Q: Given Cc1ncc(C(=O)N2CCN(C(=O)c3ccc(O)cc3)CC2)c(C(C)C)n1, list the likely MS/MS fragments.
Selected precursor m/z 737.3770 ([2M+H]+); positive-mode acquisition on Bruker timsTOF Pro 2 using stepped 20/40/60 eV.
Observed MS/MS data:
+++ (30-100%): [369.193 [C20H25N4O3+]]
++ (5-30%): [249.172 [C13H21N4O+] / 163.087 [C9H11N2O+] / 121.029 [C7H5O2+]]
Ion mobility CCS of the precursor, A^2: 279.2
